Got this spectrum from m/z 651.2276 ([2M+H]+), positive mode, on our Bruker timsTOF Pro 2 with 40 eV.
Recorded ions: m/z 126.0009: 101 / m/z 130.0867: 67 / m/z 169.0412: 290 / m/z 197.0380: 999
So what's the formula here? C14H19N3O4S. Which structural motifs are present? carboxylic acid; amide; piperidine. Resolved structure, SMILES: C(=O)(c1csnc1C)N(C)CC(=O)N1CCC(C(=O)O)CC1.
